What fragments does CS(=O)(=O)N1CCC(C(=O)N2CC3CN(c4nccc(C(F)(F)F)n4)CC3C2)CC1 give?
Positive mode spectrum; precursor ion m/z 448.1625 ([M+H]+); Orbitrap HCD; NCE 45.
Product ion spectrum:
           m/z    rel_int [%]     assignment
        82.065              4         C5H8N+
        83.073              4         C5H9N+
        84.081             25        C5H10N+
       108.011             15      C2H6NO2S+
       162.058            100     C6H12NO2S+
       190.054              4
       259.117             66    C11H14F3N4+
